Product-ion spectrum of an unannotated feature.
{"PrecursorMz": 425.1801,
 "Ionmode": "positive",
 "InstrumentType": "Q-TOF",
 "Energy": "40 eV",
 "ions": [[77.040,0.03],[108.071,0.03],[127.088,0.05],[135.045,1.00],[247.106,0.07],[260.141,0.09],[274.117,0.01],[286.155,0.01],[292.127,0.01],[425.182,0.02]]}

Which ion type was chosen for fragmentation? [M+H]+. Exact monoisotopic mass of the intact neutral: 424.1722. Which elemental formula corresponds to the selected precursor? C20H24F3N4O3+. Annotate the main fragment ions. 247.106 C11H14F3N2O+; 127.088 C6H11N2O+. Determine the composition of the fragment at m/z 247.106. C11H14F3N2O+. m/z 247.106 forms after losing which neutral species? C9H10N2O2. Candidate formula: C20H23F3N4O3. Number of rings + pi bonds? 10. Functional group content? lactam; methoxy; tertiary amine; benzene ring; piperidine; trifluoromethyl. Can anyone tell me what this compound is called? 3-{4-[5-(2-methoxyphenyl)-1,2,4-oxadiazol-3-yl]piperidin-1-yl}-1-(2,2,2-trifluoroethyl)pyrrolidin-2-one. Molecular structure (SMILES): c1(C2CCN(C3CCN(CC(F)(F)F)C3=O)CC2)noc(-c2ccccc2OC)n1.
